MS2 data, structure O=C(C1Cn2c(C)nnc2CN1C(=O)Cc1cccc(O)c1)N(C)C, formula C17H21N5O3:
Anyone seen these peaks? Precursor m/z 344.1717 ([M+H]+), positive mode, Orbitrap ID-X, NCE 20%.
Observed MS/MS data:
58.0651/4 (C3H8N+)
137.0820/36 (C6H9N4+)
210.1348/16 (C9H16N5O+)
249.1230/3 (C13H17N2O3+)
271.1188/4 (C14H15N4O2+)
299.1138/30 (C15H15N4O3+)
344.1711/100 (C17H22N5O3+)
